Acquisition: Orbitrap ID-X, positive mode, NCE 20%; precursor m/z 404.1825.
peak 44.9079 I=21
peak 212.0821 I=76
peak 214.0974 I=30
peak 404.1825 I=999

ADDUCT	[M+H]+
CANDIDATE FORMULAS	C21H21N7O2 (-1.1 ppm), C16H29F4N3S2 (+3.3 ppm), C18H22FN7O3 (-3.9 ppm), C18H27F6NS (-4.0 ppm); 55 CHNOPSFCl formulas within 5 ppm
FORMULA	C21H21N7O2
SMILES	Cc1nnc(-c2ccc3ccn(CC(=O)N4CCN(c5ncccn5)CC4)c3c2)o1
NAME	2-[6-(5-METHYL-1,3,4-OXADIAZOL-2-YL)-1H-INDOL-1-YL]-1-[4-(PYRIMIDIN-2-YL)PIPERAZIN-1-YL]ETHAN-1-ONE
